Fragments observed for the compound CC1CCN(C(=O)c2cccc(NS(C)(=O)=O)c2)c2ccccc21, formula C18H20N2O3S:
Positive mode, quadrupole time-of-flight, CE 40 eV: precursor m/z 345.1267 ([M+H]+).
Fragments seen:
strong (>30%): 265.1346 [C17H17N2O+] 198.0229 [C8H8NO3S+]
medium (5-30%): 250.1230 [C17H16NO+] 170.0282 [C7H8NO2S+] 120.0449 [C7H6NO+] 119.0373 [C7H5NO+] 108.0453
weak (<5%): 345.1278 [C18H21N2O3S+] 146.0610 [C9H8NO+] 92.0503 [C6H6N+] 91.0426 [C6H5N+]
